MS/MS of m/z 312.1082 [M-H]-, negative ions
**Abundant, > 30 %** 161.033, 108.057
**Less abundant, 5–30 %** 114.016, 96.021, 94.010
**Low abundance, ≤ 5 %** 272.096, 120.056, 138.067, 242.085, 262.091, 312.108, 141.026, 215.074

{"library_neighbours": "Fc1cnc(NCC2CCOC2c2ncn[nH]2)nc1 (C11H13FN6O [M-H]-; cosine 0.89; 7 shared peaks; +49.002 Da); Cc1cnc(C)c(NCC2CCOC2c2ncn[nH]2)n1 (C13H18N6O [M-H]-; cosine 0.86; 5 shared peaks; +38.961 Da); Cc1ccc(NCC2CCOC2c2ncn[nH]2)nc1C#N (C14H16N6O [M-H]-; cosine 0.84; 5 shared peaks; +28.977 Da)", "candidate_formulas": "C13H14F3N5O (+1.4 ppm), C10H21ClFN5OS (+4.9 ppm), C18H19NO2S (+5.8 ppm), C12H24FNO3S2 (-8.6 ppm); 38 CHNOPSFCl formulas within 10 ppm", "formula": "C13H14F3N5O", "fragments": "161.033 C6H4F3N2-, 108.057 C5H6N3-, 96.021 C3H2N3O-", "smiles": "FC(F)(F)c1ccc(NCC2CCOC2c2ncn[nH]2)nc1", "instrument": "Bruker timsTOF Pro 2", "collision_energy": "40 eV", "ccs": "168.2"}
